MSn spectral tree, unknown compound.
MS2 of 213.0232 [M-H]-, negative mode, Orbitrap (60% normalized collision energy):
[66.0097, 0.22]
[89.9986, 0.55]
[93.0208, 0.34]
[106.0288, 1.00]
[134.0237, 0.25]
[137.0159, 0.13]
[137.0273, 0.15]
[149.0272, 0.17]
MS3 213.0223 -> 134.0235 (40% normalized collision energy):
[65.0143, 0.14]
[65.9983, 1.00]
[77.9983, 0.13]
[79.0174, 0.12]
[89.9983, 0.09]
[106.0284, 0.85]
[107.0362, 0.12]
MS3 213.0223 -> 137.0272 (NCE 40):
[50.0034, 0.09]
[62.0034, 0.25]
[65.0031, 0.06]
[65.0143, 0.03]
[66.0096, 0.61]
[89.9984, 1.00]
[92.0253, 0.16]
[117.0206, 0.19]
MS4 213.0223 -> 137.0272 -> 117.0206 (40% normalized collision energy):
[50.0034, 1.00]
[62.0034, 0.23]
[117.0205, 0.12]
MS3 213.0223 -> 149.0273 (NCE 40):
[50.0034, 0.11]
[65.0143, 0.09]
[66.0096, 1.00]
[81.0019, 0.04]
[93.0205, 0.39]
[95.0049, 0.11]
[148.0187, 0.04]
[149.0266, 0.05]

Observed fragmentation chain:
C7H3F2N4O2- -(C2HF2O)-> C5H2N4O-
C7H3F2N4O2- -(CHFO2)-> C6H2FN4-
FORMULA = C7H4F2N4O2
SMILES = O=C(O)c1cnc2ncnn2c1C(F)F
